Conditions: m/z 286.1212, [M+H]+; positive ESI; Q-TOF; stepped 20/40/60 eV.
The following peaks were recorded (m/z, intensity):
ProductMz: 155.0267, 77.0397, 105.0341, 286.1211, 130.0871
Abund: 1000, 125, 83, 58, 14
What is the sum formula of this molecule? C14H20ClNO3. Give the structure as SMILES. COc1ccc(CN2CC(OC)CC2CO)cc1Cl.
